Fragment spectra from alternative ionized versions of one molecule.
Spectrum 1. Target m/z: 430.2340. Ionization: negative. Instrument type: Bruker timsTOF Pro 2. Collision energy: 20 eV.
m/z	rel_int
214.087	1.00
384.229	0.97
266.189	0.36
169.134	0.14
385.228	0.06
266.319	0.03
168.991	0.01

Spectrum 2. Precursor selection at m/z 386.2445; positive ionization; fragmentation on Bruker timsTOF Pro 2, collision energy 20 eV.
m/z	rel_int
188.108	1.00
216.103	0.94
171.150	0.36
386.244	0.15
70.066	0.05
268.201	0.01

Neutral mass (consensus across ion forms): 385.2358 from 430.2340 as [M+HCOO]-; 385.2372 from 386.2445 as [M+H]+
Write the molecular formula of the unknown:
C22H31N3O3
Identify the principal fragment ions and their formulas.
from the [M+H]+ precursor, 216.103 C13H14NO2+, 188.108 C12H14NO+, 171.150 C9H19N2O+, 70.066 C4H8N+
Propose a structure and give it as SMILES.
C1CCC(C(=O)NCCC)CN1C(=O)C1CCCN1C(=O)Cc1ccccc1
